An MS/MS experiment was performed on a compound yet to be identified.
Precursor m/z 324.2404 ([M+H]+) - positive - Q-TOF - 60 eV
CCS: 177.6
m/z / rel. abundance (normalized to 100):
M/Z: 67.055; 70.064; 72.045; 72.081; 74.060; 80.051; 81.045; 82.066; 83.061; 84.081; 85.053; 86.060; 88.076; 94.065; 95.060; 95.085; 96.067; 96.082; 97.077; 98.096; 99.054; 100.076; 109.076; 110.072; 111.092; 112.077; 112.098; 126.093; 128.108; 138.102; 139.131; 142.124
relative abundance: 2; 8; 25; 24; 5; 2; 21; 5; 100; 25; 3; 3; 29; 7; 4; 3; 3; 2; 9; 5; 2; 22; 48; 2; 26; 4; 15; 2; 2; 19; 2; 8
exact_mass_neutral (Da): 323.2321
Molecular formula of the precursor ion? C16H30N5O2+
Major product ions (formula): 111.092 C6H11N2+; 109.076 C6H9N2+; 100.076 C5H10NO+; 88.076 C4H10NO+; 84.081 C5H10N+; 83.061 C4H7N2+; 72.081 C4H10N+; 72.045 C3H6NO+
Any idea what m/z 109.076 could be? C6H9N2+
Neutral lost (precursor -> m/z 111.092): C10H19N3O2
Which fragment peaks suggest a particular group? 100.076 = methylene-morpholinium
Best-fit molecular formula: C16H29N5O2
How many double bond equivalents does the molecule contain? 5
What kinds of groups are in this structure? amide, secondary amine, tertiary amine, morpholine, pyrazole
Candidate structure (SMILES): Cc1cnn(CCNCC(=O)NCC(C)(C)N2CCOCC2)c1
